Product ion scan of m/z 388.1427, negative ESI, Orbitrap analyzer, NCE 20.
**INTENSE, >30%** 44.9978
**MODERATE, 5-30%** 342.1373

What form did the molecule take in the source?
[M+HCOO]-
Q: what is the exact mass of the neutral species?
343.1445
Possible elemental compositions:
C17H18FN5O2 (+0.1 ppm), C12H19ClFN9 (+2.6 ppm), C9H25N7O3S2 (-4.5 ppm), C15H23FN3O3P (-4.7 ppm); 25 CHNOPSFCl formulas within 5 ppm
Formula:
C17H18FN5O2
Ion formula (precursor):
C18H19FN5O4-
Identify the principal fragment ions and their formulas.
342.1373 C17H17FN5O2-
IHD?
11
Moieties:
amide, benzene ring, piperidine, pyrazole, aryl fluoride
Give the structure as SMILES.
Cn1cc(C(=O)NC2CCN(c3nc4c(F)cccc4o3)CC2)cn1
